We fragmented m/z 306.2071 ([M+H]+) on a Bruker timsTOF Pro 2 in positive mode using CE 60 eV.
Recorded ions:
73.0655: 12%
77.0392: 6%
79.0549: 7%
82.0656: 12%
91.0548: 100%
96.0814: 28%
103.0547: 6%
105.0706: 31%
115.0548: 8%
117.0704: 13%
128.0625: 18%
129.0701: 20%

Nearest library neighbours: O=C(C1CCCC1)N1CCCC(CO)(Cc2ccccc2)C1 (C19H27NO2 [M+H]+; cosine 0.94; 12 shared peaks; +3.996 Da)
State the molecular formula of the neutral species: C18H27NO3
Which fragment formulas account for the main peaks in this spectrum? 105.0706 C8H9+, 96.0814 C6H10N+, 91.0548 C7H7+
Are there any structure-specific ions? 91.0548 = benzyl/tropylium, 77.0392 = phenyl
Proposed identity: 1-[3-benzyl-3-(hydroxymethyl)piperidin-1-yl]-3-hydroxy-2,2-dimethylpropan-1-one
Structural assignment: CC(C)(CO)C(=O)N1CCCC(CO)(Cc2ccccc2)C1
